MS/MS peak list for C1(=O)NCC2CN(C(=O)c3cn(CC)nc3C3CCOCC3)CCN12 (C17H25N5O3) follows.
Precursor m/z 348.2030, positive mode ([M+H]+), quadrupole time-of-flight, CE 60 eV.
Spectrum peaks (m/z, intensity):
abundant [> 30 %]:
161.1084, 135.0560, 133.0770, 132.0698, 109.0407, 107.0629, 106.0661
less abundant [5–30 %]:
163.0877, 135.0926, 109.0769, 80.0511
